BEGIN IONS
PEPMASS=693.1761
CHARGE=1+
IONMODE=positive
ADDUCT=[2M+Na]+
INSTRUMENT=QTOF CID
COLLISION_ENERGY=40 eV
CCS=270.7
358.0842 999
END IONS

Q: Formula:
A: C15H17N3O4S
Q: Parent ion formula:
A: C30H34N6NaO8S2+
